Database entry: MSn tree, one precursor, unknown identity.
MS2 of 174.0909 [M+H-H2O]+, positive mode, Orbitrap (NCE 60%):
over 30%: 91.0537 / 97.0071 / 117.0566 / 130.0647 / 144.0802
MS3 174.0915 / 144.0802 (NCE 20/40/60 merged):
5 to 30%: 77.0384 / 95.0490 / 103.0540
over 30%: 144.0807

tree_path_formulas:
C11H12NO+, minus CH2O gives C10H10N+
1. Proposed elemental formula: C11H13NO2
2. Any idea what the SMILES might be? c12ccccc1N(C)CC2CC(=O)O
